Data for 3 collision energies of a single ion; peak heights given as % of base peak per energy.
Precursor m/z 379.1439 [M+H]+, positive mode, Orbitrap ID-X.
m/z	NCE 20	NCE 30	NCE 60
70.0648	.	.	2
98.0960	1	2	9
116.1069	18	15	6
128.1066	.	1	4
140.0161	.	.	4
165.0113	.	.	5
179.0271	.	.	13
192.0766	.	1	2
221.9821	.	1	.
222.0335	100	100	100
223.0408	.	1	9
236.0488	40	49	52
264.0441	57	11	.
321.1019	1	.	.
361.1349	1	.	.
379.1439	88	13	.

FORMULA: C17H22N4O4S
SMILES: CC1CN(C(=O)CSc2ccnc3c2c(=O)n(C)c(=O)n3C)CC(C)O1
